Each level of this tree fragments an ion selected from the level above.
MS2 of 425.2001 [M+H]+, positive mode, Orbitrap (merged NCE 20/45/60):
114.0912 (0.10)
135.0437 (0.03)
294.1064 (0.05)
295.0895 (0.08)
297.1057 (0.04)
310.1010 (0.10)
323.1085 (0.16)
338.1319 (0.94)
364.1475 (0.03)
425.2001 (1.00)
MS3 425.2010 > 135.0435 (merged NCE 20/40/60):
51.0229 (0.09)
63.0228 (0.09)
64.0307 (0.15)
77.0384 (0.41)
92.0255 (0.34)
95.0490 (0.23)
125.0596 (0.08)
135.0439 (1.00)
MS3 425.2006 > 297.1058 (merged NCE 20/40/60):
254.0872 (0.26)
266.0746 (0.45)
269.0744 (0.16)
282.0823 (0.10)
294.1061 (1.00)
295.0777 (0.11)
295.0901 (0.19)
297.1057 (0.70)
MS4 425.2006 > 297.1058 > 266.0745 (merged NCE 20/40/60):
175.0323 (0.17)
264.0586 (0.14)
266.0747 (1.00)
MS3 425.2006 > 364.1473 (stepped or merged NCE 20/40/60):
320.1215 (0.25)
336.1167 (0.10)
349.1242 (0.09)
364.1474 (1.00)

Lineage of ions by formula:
C23H29N4O2S+ -(C6H12N2O)-> C17H17N2OS+ -(H3N2)-> C17H14OS+
C23H29N4O2S+ -(C2H7NO)-> C21H22N3OS+
{"formula": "C23H28N4O2S", "smiles": "COc1ccc(-c2nc(N3CCN(CCO)CC3)c3c4c(sc3n2)CCCC4)cc1"}
